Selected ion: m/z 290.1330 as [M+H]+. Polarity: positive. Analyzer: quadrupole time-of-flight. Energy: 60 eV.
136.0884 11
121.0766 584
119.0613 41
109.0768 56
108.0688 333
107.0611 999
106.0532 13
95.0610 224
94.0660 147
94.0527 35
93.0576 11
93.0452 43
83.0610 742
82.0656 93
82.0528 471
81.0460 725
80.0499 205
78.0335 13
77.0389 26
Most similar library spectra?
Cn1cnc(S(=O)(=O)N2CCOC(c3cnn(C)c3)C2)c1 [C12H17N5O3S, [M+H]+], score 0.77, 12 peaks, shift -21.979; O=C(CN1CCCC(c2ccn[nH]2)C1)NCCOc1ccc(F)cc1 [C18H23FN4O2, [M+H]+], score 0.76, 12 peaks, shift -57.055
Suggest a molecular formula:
C15H19N3OS
For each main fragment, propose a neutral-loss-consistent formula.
107.0611 C6H7N2+; 83.0610 C4H7N2+; 81.0460 C4H5N2+
Molecular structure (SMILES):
Cc1cnn(C2CN(CCS(=O)c3ccccc3)C2)c1
